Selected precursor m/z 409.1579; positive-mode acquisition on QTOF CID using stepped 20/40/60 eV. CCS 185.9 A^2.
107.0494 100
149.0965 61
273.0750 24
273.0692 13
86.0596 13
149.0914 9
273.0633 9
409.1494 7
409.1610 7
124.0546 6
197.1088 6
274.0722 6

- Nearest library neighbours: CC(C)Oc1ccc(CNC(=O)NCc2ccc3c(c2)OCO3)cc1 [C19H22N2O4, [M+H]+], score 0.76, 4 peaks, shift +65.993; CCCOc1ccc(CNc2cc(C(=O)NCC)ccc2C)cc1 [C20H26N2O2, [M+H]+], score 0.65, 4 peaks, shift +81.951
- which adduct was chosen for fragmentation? [M+H]+
- Monoisotopic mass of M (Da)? 408.1519
- So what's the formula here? C20H25FN2O4S
- Write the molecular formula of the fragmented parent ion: C20H26FN2O4S+
- Can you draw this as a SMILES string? CCCOc1ccc(CNc2ccc(F)c(S(=O)(=O)N3CCOCC3)c2)cc1
- Can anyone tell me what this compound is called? 4-fluoro-3-(morpholine-4-sulfonyl)-N-[(4-propoxyphenyl)methyl]aniline
